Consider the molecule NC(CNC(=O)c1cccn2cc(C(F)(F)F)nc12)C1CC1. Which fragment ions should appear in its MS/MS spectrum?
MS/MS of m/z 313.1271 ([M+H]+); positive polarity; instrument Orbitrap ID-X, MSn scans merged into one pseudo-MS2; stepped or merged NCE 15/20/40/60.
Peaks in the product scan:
296.101 = 100
231.038 = 77
185.032 = 43
67.054 = 32
278.090 = 17
313.127 = 12
295.117 = 11
230.054 = 7
165.026 = 6
203.043 = 6
183.036 = 6
65.039 = 6
242.054 = 6
84.081 = 5
212.043 = 5
112.039 = 4
